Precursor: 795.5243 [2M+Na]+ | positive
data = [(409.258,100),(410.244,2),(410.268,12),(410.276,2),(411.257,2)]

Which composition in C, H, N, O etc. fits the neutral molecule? C22H34N4O2
Annotated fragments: 409.258 C22H34N4NaO2+
Instrument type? Bruker timsTOF Pro 2
Energy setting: 60 eV
